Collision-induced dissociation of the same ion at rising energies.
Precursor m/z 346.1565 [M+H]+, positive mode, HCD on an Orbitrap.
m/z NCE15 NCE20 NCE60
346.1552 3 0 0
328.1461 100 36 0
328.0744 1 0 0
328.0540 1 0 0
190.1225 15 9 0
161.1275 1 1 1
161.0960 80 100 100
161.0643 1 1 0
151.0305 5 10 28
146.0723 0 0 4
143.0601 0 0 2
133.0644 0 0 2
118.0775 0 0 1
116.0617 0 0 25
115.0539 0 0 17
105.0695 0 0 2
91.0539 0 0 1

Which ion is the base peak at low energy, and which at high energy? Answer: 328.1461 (C20H23ClNO+) and 161.0960 (C11H13O+), respectively.
Identify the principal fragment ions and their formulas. 328.1461 C20H23ClNO+; 190.1225 C12H16NO+; 161.0960 C11H13O+; 151.0305 C9H8Cl+; 116.0617 C9H8+; 115.0539 C9H7+
Composition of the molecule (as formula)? C20H24ClNO2
So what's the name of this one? 4-tert-butyl-N-[3-(3-chlorophenyl)-3-hydroxypropyl]benzamide
Elucidated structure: CC(C)(C)c1ccc(C(=O)NCCC(O)c2cccc(Cl)c2)cc1
